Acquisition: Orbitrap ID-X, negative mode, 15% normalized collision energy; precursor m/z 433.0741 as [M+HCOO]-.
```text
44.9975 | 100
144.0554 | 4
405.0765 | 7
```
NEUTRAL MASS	388.0761
FORMULA	C18H17ClN4O2S
SMILES	Cc1ccc(Cl)cc1S(=O)(=O)N1CC(n2cc(-c3ccccc3)nn2)C1
